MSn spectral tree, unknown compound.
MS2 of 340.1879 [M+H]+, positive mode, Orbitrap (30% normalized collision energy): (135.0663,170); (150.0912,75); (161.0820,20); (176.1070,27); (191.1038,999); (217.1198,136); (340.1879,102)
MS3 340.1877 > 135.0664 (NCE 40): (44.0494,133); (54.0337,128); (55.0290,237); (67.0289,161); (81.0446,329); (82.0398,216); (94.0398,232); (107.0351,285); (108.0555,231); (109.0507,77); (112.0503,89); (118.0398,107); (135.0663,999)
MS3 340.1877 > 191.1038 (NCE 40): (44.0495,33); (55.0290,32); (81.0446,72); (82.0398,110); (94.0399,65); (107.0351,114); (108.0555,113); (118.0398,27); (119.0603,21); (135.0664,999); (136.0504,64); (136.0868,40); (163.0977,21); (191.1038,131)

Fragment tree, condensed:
C17H22N7O+ -(C9H11NO)-> C8H11N6+
Give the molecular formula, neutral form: C17H21N7O. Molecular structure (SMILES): CCn1nnc2c(N3CCN(c4ccccc4OC)CC3)ncnc21.
